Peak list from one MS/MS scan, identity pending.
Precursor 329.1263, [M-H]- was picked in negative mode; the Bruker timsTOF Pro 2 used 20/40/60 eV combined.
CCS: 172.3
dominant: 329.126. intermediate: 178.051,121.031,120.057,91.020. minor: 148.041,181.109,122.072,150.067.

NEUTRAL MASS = 330.1328
PRECURSOR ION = C16H17N4O4-
FRAGMENTS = 178.051 C9H8NO3-; 121.031 C7H5O2-; 120.057 C6H6N3-
FORMULA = C16H18N4O4
RDBE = 10
GROUPS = amide, benzene ring
SMILES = CN(CC1OCCC1c1ncn[nH]1)C(=O)c1ccc2c(c1)OCO2
